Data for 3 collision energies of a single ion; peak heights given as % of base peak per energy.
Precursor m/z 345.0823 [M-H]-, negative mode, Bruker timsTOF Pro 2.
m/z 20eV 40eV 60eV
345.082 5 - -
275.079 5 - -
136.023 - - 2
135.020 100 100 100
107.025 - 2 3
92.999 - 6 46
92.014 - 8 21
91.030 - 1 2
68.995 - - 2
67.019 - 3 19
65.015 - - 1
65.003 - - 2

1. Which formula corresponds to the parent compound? C13H13F3N4O4
2. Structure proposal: CC(C)(NC(=O)C(F)(F)F)C(=O)NCc1noc(-c2ccco2)n1
3. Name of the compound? N-{[5-(furan-2-yl)-1,2,4-oxadiazol-3-yl]methyl}-2-methyl-2-(2,2,2-trifluoroacetamido)propanamide
